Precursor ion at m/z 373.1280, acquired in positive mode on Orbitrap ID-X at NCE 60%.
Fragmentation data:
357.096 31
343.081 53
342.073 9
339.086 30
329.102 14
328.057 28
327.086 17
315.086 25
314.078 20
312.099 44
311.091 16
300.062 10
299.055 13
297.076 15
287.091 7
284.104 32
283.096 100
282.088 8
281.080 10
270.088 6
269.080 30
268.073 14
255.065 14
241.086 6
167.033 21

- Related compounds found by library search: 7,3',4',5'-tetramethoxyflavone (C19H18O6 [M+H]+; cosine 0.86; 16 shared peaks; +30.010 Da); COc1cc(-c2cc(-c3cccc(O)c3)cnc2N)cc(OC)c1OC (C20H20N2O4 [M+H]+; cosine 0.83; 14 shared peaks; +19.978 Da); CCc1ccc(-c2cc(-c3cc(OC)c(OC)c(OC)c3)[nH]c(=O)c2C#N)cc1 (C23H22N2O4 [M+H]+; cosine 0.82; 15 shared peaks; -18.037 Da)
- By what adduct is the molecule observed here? [M+H]+
- Exact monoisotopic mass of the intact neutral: 372.1209
- Formula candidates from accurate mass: C20H20O7 (-0.5 ppm), C8H20F4N6O4S (+1.2 ppm), C11H22F2N6O2S2 (-1.7 ppm), C17H20F3N2O2P (-1.9 ppm), C13H23ClF2N4O2S (+2.4 ppm); 59 CHNOPSFCl formulas within 5 ppm
- Which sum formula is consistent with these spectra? C20H20O7
- Assigned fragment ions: 357.096 C19H17O7+, 343.081 C18H15O7+, 339.086 C19H15O6+, 315.086 C17H15O6+, 314.078 C17H14O6+, 312.099 C18H16O5+, 284.104 C17H16O4+, 283.096 C17H15O4+
- What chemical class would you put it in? Flavonoids
- Exam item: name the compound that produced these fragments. 5,7,3',4',5'-Pentamethoxyflavone
- Compound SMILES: COc1cc(OC)c2c(=O)cc(-c3cc(OC)c(OC)c(OC)c3)oc2c1
- Anyone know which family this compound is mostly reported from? Rutaceae
